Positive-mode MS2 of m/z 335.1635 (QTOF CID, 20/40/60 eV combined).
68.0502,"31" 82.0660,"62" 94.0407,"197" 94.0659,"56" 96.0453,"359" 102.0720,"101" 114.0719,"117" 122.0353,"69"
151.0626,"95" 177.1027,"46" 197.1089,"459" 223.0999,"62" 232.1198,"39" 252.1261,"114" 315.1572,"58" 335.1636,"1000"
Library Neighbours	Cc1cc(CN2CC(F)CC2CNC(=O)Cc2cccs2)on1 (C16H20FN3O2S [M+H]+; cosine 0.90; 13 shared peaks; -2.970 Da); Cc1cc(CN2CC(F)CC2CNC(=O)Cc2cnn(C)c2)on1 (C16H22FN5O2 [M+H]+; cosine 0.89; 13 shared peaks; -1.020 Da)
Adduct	[M+H]+
Neutral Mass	334.1554
Formula	C15H19FN6O2
Groups	amide, tertiary amine, pyrrolidine
Smiles	Cc1cc(CN2CC(F)CC2CNC(=O)c2nccnc2N)on1
